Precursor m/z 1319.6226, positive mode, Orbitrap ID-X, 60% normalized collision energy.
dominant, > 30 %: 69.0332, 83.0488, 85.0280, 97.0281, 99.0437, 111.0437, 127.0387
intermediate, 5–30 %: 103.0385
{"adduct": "[M+H]+", "formula": "C63H98O29", "precursor_ion": "C63H99O29+", "smiles": "CC1OC2OC3C(OCC(O)C3O)OC(=O)C34CCC(C)(C)CC3C3=CCC5C6(C)CC(O)C(OC7OC(CO)C(O)C(O)C7OC7OCC(OC(=O)CC(C)(O)CC(=O)OC1C(OC1OCC(O)C(O)C1O)C2O)C(O)C7O)C(C)(CO)C6CCC5(C)C3(C)CC4", "name": "Tubeimoside I", "main_family": "Cucurbitaceae"}
